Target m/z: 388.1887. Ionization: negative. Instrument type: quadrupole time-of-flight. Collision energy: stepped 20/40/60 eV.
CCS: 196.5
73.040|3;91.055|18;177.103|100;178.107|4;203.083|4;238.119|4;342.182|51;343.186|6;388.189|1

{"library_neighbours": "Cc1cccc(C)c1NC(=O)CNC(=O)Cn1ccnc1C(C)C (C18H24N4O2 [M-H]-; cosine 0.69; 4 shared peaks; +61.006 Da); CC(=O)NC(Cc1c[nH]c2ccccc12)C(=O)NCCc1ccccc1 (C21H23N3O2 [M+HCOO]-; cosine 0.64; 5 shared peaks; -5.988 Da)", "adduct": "[M+HCOO]-", "neutral_mass": "343.1896", "formula": "C19H25N3O3", "fragments": "342.182 C19H24N3O3-, 238.119 C11H16N3O3-, 203.083 C11H11N2O2-, 177.103 C10H13N2O-, 91.055 C7H7-", "groups": "amide; urea; benzene ring; furan", "smiles": "Cc1cc(C(C)NC(=O)NCC(=O)NCCc2ccccc2)c(C)o1"}
